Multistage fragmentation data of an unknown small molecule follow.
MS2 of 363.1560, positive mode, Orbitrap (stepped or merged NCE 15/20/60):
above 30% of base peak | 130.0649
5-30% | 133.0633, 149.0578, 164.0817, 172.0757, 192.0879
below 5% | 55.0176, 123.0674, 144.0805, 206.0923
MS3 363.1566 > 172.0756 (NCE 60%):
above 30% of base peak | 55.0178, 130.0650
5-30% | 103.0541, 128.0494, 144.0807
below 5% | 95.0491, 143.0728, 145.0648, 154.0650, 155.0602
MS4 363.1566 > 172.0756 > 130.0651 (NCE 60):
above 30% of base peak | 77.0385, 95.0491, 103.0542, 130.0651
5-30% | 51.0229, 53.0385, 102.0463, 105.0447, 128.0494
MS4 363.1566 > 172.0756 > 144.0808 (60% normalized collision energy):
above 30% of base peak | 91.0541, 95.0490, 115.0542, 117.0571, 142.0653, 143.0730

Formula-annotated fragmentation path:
C19H19N6O2+ -(C8H9N5O)-> C11H10NO+ -(C2H2O)-> C9H8N+
C19H19N6O2+ -(C8H9N5O)-> C11H10NO+ -(CO)-> C10H10N+
Note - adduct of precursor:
[M+H]+
Top-ranked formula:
C19H18N6O2
SMILES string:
COc1ccc(NC(=O)CCc2c[nH]c3ccccc23)cc1-n1cnnn1
